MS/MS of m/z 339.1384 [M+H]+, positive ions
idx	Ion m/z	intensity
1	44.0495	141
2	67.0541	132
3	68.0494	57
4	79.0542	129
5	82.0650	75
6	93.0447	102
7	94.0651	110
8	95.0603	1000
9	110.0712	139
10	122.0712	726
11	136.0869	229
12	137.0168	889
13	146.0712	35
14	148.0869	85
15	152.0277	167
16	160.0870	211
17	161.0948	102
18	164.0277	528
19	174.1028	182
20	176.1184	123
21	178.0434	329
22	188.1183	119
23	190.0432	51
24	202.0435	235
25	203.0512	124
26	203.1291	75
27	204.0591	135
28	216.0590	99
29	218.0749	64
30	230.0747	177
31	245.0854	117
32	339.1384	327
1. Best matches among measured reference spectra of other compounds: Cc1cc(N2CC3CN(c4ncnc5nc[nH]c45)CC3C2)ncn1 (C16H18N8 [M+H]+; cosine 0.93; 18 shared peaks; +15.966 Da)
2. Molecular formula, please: C17H18N6S
3. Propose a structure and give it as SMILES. Cc1cncnc1N1CC2CN(c3nc4cnccc4s3)CC2C1
4. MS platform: Orbitrap ID-X
5. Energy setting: 60% (normalized)
